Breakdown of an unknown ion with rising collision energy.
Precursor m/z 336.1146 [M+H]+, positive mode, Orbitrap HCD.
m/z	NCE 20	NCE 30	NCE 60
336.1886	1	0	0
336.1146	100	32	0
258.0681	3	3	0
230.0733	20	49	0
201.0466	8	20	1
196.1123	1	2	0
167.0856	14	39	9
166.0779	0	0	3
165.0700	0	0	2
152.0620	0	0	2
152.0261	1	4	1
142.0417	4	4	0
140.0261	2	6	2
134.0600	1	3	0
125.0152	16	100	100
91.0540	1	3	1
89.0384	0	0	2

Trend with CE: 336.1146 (C21H19ClNO+) dominant early, 125.0152 (C7H6Cl+) dominant late.
{"fragments": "230.0733 C14H13ClN+, 167.0856 C13H11+, 125.0152 C7H6Cl+", "formula": "C21H18ClNO", "smiles": "c1ccc(C(C(=O)NCc2ccccc2Cl)c2ccccc2)cc1"}
